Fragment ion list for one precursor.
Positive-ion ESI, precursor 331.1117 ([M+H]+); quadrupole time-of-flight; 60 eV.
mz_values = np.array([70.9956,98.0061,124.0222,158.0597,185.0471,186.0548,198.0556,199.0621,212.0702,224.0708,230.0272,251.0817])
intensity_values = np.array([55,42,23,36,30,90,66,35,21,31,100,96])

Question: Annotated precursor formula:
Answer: C17H19N2O3S+
Question: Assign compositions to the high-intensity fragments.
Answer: 186.0548 C11H8NO2+, 158.0597 C10H8NO+, 124.0222 C6H6NS+, 98.0061 C4H4NS+
Question: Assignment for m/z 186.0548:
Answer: C11H8NO2+
Question: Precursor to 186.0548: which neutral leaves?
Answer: C6H11NOS
Question: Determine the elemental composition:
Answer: C17H18N2O3S
Question: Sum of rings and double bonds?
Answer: 10
Question: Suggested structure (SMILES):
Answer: COc1ccc2c(OCc3csc(C(C)OC)n3)ccnc2c1
